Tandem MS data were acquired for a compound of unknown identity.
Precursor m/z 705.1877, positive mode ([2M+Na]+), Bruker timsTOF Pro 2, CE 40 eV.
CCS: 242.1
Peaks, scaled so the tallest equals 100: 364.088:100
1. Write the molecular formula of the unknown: C15H14F3N3O3
2. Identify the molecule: methyl 5-[methyl(2,2,2-trifluoroethyl)carbamoyl]-1-phenyl-1H-pyrazole-3-carboxylate
3. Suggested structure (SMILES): COC(=O)c1cc(C(=O)N(C)CC(F)(F)F)n(-c2ccccc2)n1
